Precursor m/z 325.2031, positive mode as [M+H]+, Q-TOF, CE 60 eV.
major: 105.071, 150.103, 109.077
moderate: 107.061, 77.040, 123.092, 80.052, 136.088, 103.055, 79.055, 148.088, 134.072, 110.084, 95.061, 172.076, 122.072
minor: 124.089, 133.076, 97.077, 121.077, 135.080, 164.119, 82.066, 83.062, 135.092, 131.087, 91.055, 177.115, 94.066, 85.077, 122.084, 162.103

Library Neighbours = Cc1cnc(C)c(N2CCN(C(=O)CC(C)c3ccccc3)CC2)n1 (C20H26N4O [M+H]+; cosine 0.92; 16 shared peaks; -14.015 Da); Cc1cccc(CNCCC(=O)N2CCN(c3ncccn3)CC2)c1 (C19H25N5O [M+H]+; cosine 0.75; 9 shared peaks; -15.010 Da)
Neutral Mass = 324.1950
Candidate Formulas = C19H24N4O (+2.5 ppm), C18H29ClN2O (-3.1 ppm), C14H24F4N4 (+6.5 ppm), C15H30ClFN2O2 (-6.7 ppm); 24 CHNOPSFCl formulas within 10 ppm
Formula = C19H24N4O
Groups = amide, benzene ring, piperazine
Smiles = Cc1cnc(C)c(N2CCN(C(=O)Cc3ccccc3C)CC2)n1
